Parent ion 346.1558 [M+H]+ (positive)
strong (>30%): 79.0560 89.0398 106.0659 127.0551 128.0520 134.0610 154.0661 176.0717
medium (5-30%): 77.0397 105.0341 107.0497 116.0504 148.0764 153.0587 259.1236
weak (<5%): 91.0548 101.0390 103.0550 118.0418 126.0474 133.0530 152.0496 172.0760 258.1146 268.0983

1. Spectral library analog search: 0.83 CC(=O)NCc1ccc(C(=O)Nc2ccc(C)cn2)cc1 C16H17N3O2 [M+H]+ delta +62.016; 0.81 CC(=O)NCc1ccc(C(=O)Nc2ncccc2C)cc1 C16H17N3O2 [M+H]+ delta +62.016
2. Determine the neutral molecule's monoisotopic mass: 345.1477
3. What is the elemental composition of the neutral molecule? C21H19N3O2
4. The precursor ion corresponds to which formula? C21H20N3O2+
5. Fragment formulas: 176.0717 C10H10NO2+, 154.0661 C11H8N+, 134.0610 C8H8NO+, 128.0520 C9H6N+, 106.0659 C7H8N+, 89.0398 C7H5+, 79.0560 C6H7+, 77.0397 C6H5+
6. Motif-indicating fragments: 105.0341 = benzoyl; 77.0397 = phenyl
7. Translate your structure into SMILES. C(NC(C)=O)c1ccc(C(=O)Nc2ccc(-c3ccccc3)cn2)cc1
8. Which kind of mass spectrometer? Bruker timsTOF Pro 2
9. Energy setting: 60 eV
10. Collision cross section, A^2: 195.2
